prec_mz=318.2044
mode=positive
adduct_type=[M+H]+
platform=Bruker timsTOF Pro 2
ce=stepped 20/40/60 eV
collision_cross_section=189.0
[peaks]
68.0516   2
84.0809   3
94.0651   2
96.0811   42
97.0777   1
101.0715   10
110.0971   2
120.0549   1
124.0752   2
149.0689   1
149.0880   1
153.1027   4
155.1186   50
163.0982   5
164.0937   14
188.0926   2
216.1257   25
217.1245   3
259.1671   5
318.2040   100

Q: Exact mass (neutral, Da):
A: 317.1964
Q: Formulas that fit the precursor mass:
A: C14H27F4NO2 (-2.1 ppm), C15H23N7O (+2.3 ppm), C13H28N5O2P (-3.0 ppm), C16H28FNO4 (-9.8 ppm); 16 CHNOPSFCl formulas within 10 ppm
Q: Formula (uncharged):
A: C15H23N7O
Q: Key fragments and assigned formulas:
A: 216.1257 C11H14N5+, 155.1186 C8H15N2O+, 96.0811 C6H10N+
Q: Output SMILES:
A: CCc1cc(NC2CCN(CC(=O)NC)CC2)n2ncnc2n1
